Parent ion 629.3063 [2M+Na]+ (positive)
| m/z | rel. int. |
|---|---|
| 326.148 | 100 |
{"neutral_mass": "303.1583", "formula": "C16H21N3O3", "precursor_ion": "C32H42N6NaO6+", "fragments": "326.148 C16H21N3NaO3+", "instrument": "Bruker timsTOF Pro 2", "collision_energy": "40 eV", "ccs": "242.8"}
